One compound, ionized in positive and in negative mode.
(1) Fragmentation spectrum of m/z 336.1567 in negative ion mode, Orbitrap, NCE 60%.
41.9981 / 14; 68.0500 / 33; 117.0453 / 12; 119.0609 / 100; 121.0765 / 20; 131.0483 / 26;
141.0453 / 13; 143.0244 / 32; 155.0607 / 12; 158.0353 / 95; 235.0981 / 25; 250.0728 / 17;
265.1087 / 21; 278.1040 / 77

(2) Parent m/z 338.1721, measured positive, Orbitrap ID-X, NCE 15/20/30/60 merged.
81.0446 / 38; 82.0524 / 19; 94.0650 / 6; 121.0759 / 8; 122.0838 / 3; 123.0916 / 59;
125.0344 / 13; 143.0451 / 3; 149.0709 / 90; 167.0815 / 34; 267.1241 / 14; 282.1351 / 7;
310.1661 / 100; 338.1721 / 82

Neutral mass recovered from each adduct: 337.1640 from 336.1567 as [M-H]-, 337.1648 from 338.1721 as [M+H]+.
formula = C17H19N7O
fragments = from the [M+H]+ precursor, 149.0709 C8H9N2O+; 123.0916 C7H11N2+; 121.0759 C7H9N2+; 82.0524 C4H6N2+; 81.0446 C4H5N2+
smiles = CCn1nnnc1-c1cccc(NC(=O)c2cnc3n2CCCC3)c1
